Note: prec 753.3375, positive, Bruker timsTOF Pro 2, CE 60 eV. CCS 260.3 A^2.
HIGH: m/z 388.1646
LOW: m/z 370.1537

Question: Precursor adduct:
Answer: [2M+Na]+
Question: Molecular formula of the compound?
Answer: C21H23N3O3
Question: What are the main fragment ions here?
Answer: 370.1537 C21H21N3NaO2+
